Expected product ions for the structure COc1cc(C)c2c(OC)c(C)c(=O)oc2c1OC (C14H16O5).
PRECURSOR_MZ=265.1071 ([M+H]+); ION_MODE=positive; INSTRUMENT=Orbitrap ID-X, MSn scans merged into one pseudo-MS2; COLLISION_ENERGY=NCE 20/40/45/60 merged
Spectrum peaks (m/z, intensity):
strong (>30%): 179.034 207.065 [C11H11O4+] 221.081 [C12H13O4+] 235.060 [C12H11O5+] 265.107 [C14H17O5+]
medium (5-30%): 65.039 67.054 77.039 [C6H5+] 83.013 91.054 95.049 115.054 177.018 177.055 191.070 [C11H11O3+] 220.073 [C12H12O4+]
